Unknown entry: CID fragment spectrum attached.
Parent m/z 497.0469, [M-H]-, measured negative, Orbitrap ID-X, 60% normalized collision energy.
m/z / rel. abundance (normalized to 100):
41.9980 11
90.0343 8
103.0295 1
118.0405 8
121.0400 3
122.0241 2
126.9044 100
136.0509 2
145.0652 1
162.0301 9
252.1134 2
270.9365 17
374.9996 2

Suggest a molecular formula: C22H19IN4O2. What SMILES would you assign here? Cc1ccc(C2Nc3ccc(I)cc3C(=O)N2NC(=O)c2ccncc2)c(C)c1.
